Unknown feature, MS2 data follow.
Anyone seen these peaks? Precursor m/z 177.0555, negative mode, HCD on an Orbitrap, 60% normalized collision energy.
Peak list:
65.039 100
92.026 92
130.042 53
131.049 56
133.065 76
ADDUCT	[M-H]-
FORMULA	C10H10O3
SMILES	Oc1cccc(C2CC2C(=O)O)c1
NAME	2-(3-hydroxyphenyl)cyclopropane-1-carboxylic acid
